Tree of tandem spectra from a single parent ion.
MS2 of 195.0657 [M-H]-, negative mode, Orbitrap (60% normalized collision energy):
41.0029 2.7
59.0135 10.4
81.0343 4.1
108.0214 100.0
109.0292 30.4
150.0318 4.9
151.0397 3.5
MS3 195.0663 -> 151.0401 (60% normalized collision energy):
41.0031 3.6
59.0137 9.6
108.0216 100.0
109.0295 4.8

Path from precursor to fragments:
C10H11O4- -(C2H4O)-> C8H7O3-
{"formula": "C10H12O4", "class": "Carbonyl compounds", "smiles": "CC(O)CC(=O)c1cc(O)ccc1O"}
